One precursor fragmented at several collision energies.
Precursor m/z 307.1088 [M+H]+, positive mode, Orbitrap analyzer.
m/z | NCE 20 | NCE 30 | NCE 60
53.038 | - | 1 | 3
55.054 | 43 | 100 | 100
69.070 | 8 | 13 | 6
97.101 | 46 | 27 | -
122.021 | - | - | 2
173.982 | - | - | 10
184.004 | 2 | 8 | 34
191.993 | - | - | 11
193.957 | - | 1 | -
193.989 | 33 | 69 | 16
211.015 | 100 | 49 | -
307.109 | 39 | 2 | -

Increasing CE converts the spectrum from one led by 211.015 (C6H6F3N2OS+) to one led by 55.054 (C4H7+).
Peak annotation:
211.015 C6H6F3N2OS+; 193.989 C6H3F3NOS+; 173.982 C6H2F2NOS+; 97.101 C7H13+; 69.070 C5H9+; 55.054 C4H7+
Which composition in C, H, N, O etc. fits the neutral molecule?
C13H17F3N2OS
Give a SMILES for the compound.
CCC1(CNC(=O)Cc2nc(C(F)(F)F)cs2)CCC1
